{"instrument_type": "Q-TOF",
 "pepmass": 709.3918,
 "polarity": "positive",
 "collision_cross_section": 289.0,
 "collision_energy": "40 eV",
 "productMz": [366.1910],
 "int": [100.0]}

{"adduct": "[2M+Na]+", "formula": "C18H25N5O2"}
